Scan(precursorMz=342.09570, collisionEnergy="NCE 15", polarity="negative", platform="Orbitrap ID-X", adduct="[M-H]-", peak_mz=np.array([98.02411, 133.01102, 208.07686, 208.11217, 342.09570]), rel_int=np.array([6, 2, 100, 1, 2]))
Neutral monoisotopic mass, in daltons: 343.1042
Formulas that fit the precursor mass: C22H17NOS (-0.3 ppm), C16H16F3NO4 (-0.5 ppm), C19H18FNO2S (-3.6 ppm), C11H20ClF2N5OS (-4.5 ppm); 39 CHNOPSFCl formulas within 5 ppm
Neutral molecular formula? C19H18FNO2S
Major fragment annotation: 98.02411 C4H4NO2-
Annotated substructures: amide; alcohol; benzene ring; thiophene; aryl fluoride
Inferred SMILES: CC(O)(CNC(=O)Cc1ccc(F)cc1)c1cc2ccccc2s1
Compound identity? N-[2-(1-benzothiophen-2-yl)-2-hydroxypropyl]-2-(4-fluorophenyl)acetamide
